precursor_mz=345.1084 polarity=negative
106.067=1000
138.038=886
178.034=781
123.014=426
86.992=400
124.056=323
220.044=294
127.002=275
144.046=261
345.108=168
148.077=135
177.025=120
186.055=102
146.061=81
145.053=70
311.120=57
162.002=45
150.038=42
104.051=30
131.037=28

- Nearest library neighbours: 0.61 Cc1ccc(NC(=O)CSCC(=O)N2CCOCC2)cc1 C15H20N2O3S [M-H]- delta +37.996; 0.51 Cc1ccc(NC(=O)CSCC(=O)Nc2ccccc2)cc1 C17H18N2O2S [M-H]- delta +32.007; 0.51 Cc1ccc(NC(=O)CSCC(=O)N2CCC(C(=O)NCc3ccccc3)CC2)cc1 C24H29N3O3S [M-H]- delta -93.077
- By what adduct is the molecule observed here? [M-H]-
- What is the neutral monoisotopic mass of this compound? 346.1151
- What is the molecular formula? C18H19FN2O2S
- Peak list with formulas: 178.034 C9H8NOS-, 138.038 C7H8NS-, 106.067 C7H8N-
- RDBE: 10
- Structure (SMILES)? Cc1ccc(NC(=O)CSCC(=O)N(C)c2ccccc2F)cc1
- MS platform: Bruker timsTOF Pro 2
- Energy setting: 20/40/60 eV combined
- Collision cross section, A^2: 178.7
